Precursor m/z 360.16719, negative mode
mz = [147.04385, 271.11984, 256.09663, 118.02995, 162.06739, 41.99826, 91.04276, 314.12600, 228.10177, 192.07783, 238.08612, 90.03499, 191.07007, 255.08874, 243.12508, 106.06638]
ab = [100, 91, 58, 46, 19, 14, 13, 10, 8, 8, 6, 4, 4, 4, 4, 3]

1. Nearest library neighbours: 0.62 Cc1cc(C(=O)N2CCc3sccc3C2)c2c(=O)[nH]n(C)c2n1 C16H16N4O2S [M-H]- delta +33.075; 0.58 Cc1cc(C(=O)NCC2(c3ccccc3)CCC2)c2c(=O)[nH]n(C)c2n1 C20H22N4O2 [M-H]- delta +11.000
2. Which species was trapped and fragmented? [M-H]-
3. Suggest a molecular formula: C17H23N5O4
4. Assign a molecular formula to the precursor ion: C17H22N5O4-
5. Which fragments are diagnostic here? 41.99826 = cyanate
6. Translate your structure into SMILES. CCOC(=O)NC1CCN(C(=O)c2cc(C)nc3c2c(=O)[nH]n3C)CC1
7. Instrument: Orbitrap ID-X, MSn scans merged into one pseudo-MS2
8. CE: stepped or merged NCE 15/20/30/40/60
